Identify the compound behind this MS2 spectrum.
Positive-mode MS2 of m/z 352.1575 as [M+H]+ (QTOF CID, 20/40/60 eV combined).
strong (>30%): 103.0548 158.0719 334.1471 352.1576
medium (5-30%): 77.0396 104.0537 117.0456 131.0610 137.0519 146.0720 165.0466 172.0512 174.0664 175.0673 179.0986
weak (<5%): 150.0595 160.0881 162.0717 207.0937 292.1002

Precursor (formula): C19H19FN5O+
Which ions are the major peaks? 334.1471 C19H17FN5+; 179.0986 C10H12FN2+; 174.0664 C9H8N3O+; 172.0512 C9H6N3O+; 137.0519 C7H6FN2+
Which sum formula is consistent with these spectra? C19H18FN5O
Rings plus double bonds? 13
Detected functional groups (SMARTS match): amide, aniline nitrogen, benzene ring, pyrrolidine, aryl fluoride
Structure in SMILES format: O=C(Nc1c(F)cccc1N1CCCC1)c1ncn(-c2ccccc2)n1
